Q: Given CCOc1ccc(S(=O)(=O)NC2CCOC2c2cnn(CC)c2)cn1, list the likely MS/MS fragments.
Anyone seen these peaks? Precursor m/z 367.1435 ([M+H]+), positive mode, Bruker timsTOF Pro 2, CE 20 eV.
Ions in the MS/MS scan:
strong (>30%): 367.145 [C16H23N4O4S+] 271.075 [C11H15N2O4S+] 181.122 186.023 [C7H8NO3S+] 170.028 [C7H8NO2S+]
medium (5-30%): 84.044 [C4H6NO+] 97.076 [C5H9N2+] 164.119 [C9H14N3+] 165.103 [C9H13N2O+] 188.033 337.134 [C15H21N4O3S+] 273.073
weak (<5%): 349.133 [C16H21N4O3S+] 180.114 [C9H14N3O+] 122.061 [C7H8NO+] 162.103 [C9H12N3+]
Collision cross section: 191.0
